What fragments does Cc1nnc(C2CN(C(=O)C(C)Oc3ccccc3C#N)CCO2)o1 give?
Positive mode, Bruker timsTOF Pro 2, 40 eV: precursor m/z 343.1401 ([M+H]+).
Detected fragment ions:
86.0603 498
91.0545 140
98.0604 175
112.0760 438
114.0428 244
119.0495 172
120.0456 129
141.0718 249
146.0606 999
170.0929 570
182.0929 136
196.1086 122
Ion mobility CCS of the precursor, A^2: 170.6
